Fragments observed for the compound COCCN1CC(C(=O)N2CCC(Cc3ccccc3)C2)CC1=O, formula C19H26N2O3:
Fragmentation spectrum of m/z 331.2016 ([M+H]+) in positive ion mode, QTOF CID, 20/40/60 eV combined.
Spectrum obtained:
82.066 14 C5H8N+
88.076 34 C4H10NO+
91.055 17 C7H7+
110.060 55 C6H8NO+
117.070 8 C9H9+
131.086 3 C10H11+
145.102 10 C11H13+
162.128 9 C11H16N+
174.128 5 C12H16N+
216.139 10 C14H18NO+
242.154 3 C16H20NO+
244.134 42 C15H18NO2+
256.134 3 C16H18NO2+
270.149 4 C17H20NO2+
299.176 100 C18H23N2O2+
331.202 87 C19H27N2O3+
CCS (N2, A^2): 182.3
